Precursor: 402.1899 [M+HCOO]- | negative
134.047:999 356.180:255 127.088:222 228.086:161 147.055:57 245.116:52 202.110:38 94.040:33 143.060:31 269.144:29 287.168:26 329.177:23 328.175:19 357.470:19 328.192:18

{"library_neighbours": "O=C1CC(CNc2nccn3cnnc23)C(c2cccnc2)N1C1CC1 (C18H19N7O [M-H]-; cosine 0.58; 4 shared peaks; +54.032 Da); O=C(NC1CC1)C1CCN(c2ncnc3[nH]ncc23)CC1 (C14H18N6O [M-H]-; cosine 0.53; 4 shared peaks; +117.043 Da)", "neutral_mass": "357.1913", "candidate_formulas": "C17H23N7O2 (+1.0 ppm), C15H28N5O3P (-3.6 ppm), C16H28ClN5O2 (-4.1 ppm), C19H32ClNOS (+6.7 ppm), C10H28N7O5P (+7.7 ppm); 43 CHNOPSFCl formulas within 10 ppm", "formula": "C17H23N7O2", "smiles": "C(C)C1C(=O)NCCN1C(=O)C1CCN(c2ccc3nncn3n2)CC1", "instrument": "Bruker timsTOF Pro 2", "collision_energy": "40 eV", "ccs": "202.0"}
